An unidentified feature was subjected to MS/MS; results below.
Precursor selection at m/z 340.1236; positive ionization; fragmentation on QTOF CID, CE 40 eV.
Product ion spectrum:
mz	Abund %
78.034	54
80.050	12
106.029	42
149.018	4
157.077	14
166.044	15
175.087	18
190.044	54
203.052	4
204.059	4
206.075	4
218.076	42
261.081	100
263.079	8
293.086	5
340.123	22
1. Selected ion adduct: [M+H]+
2. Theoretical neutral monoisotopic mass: 339.1154
3. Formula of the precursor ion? C17H18N5OS+
4. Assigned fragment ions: 261.081 C12H13N4OS+, 190.044 C9H8N3S+, 78.034 C5H4N+
5. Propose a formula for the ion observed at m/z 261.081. C12H13N4OS+
6. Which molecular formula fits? C17H17N5OS
7. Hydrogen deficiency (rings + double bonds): 12
8. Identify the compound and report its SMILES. Cc1cc2c(NC3CCN(C(=O)c4ccccn4)C3)ncnc2s1
